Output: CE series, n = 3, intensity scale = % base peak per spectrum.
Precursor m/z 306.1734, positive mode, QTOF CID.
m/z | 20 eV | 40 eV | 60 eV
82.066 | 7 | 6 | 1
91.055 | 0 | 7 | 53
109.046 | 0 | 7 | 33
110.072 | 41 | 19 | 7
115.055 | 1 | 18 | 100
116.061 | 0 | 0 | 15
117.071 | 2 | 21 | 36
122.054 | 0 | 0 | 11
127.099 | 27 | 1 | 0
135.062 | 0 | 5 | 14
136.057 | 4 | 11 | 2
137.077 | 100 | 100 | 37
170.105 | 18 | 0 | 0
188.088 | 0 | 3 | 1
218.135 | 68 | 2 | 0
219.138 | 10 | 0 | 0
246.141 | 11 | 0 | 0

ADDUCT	[M+H]+
FORMULA	C15H20FN5O
SMILES	Cc1cc(F)ccc1C(C)n1cc(C(C)(C)NC(N)=O)nn1
